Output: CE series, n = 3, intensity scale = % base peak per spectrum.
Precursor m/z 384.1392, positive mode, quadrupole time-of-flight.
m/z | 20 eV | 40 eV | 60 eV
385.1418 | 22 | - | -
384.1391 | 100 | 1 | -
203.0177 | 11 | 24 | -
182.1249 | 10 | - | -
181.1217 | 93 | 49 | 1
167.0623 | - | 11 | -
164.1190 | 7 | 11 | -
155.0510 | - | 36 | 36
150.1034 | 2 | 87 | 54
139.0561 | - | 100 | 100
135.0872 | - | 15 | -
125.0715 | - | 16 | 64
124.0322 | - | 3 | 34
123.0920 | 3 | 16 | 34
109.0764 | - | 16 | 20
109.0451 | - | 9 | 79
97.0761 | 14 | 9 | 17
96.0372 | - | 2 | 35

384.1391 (C17H23FN3O4S+) dominates at low energy and 139.0561 (C8H8FO+) at high energy.
1. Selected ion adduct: [M+H]+
2. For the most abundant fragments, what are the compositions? 203.0177 C8H8FO3S+; 139.0561 C8H8FO+; 123.0920 C7H11N2+; 109.0764 C6H9N2+; 109.0451 C7H6F+; 97.0761 C5H9N2+; 96.0372 C6H5F+
3. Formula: C17H22FN3O4S
4. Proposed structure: n1cc(C2CN(S(=O)(=O)c3ccc(OC)c(F)c3C)CCO2)cn1CC
5. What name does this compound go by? 2-(1-ethyl-1H-pyrazol-4-yl)-4-(3-fluoro-4-methoxy-2-methylbenzenesulfonyl)morpholine
